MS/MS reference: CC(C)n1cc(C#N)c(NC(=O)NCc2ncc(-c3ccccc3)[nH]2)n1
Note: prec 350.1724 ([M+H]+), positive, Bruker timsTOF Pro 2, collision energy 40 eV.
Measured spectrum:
Big peaks: 152.057 [C5H6N5O+]; 157.077 [C10H9N2+] | Mid-size peaks: 103.055; 194.104 [C8H12N5O+] | Small peaks: 130.066; 135.031 [C5H3N4O+]
